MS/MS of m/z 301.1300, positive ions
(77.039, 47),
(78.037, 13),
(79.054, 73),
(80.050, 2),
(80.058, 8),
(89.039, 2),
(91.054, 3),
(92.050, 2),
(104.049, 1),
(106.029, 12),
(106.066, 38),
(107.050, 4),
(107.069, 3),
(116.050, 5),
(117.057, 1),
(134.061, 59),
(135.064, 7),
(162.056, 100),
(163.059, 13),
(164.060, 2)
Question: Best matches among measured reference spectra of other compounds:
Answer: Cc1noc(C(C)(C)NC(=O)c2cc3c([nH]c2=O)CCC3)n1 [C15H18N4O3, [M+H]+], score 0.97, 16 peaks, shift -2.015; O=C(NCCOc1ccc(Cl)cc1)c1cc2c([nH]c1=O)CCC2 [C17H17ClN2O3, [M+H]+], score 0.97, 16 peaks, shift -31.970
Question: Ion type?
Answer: [M+H]+
Question: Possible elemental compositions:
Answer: C15H16N4O3 (+1.6 ppm), C12H22F2O4S (+6.8 ppm), C13H15F3N4O (+9.8 ppm); 37 CHNOPSFCl formulas within 10 ppm
Question: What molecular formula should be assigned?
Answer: C15H16N4O3
Question: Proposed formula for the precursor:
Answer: C15H17N4O3+
Question: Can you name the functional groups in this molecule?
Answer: amide, pyridine
Question: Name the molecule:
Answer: N-[(3-cyclopropyl-1,2,4-oxadiazol-5-yl)methyl]-2-oxo-1H,2H,5H,6H,7H-cyclopenta[b]pyridine-3-carboxamide
Question: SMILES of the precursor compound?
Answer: O=C(NCc1nc(C2CC2)no1)c1cc2c([nH]c1=O)CCC2
Question: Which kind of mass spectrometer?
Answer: Bruker timsTOF Pro 2
Question: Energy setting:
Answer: 60 eV
Question: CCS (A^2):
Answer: 172.9
